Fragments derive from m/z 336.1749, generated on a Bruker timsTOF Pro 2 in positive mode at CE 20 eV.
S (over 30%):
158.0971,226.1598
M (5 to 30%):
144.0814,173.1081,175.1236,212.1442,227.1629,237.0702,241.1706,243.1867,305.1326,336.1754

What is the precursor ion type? [M+H]+. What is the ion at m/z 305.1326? C16H21N2O2S+. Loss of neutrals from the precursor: CH5N (methylamine) to 305.1326. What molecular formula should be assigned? C17H25N3O2S. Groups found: sulfonamide, benzene ring, indole. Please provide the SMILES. C(Cc1c[nH]c2cccc(C)c12)NS(=O)(=O)N(C)C(C)C1CC1.
